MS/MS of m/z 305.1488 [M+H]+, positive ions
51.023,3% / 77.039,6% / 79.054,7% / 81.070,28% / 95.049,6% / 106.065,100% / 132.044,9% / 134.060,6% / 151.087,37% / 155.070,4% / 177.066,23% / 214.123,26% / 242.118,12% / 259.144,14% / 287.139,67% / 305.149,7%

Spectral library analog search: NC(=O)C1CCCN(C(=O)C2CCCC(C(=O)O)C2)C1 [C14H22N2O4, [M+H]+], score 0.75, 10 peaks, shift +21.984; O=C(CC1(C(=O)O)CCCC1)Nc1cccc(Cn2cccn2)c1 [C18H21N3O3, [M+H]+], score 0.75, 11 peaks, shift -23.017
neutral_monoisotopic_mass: 304.1423
From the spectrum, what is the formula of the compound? C16H20N2O4
Assigned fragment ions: 287.139 C16H19N2O3+; 214.123 C14H16NO+; 151.087 C8H11N2O+; 106.065 C7H8N+; 81.070 C6H9+
Neutral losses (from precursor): H2O (water) to 287.139
2D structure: C(=O)(O)C1CCCC(C(=O)Nc2ccc(CC(N)=O)cc2)C1
Instrument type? Orbitrap ID-X, MSn scans merged into one pseudo-MS2
Which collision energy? NCE 15/20/40/60 merged
